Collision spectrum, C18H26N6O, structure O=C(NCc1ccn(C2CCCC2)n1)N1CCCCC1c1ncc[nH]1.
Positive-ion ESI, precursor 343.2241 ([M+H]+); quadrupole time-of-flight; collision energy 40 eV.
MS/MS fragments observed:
Large, above 30% of base peak:
69.0456 [C3H5N2+]	84.0816 [C5H10N+]
Medium, 5-30%:
81.0456 [C4H5N2+]	135.0921 [C8H11N2+]	149.1081 [C9H13N2+]	152.1188 [C8H14N3+]	178.0982 [C9H12N3O+]
